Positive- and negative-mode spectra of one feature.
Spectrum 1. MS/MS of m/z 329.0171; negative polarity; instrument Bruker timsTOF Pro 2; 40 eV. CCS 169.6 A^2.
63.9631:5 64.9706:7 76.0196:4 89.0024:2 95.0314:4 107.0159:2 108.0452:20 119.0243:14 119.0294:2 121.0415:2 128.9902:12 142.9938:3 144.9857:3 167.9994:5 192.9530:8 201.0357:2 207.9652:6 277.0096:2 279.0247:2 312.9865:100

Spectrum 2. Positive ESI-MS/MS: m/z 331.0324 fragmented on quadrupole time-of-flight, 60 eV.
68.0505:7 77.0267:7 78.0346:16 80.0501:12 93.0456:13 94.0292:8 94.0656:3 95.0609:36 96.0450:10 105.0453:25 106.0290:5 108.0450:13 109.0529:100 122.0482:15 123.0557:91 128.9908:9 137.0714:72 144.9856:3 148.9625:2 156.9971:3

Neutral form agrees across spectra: 330.0244 from 329.0171 as [M-H]-; 330.0251 from 331.0324 as [M+H]+.
formula	C13H12ClFN2O3S
fragments	from the [M-H]- precursor, 312.9865 C12H7ClFN2O3S-, 192.9530 C6H3ClFO2S-, 119.0243 C6H3N2O-, 108.0452 C6H6NO-, 64.9706 HO2S-
smiles	COc1ccc(CNS(=O)(=O)c2ccc(F)cc2Cl)cn1
